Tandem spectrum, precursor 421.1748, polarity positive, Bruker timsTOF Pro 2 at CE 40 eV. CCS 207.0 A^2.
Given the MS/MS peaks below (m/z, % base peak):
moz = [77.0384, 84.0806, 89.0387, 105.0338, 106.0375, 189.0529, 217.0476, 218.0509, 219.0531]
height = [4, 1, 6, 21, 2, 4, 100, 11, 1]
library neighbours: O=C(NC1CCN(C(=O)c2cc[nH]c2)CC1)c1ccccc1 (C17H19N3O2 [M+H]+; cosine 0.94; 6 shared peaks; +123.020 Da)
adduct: [M+H]+
neutral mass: 420.1661
formula: C22H23F3N2O3
precursor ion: C22H24F3N2O3+
rdbe: 11
name: N-(1-{4-[(2,2,2-trifluoroethoxy)methyl]benzoyl}piperidin-4-yl)benzamide
smiles: O=C(NC1CCN(C(=O)c2ccc(COCC(F)(F)F)cc2)CC1)c1ccccc1
